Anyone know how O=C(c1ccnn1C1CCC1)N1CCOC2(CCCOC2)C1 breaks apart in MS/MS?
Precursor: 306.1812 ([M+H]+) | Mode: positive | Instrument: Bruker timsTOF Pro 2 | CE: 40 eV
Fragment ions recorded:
pic 97.0654 / 100; pic 138.0670 / 37; pic 95.0245 / 35; pic 139.0508 / 20; pic 79.0549 / 9; pic 168.0773 / 6; pic 94.0408 / 6; pic 149.0714 / 6; pic 121.0769 / 5; pic 156.0776 / 4; pic 109.0402 / 4; pic 69.0701 / 3
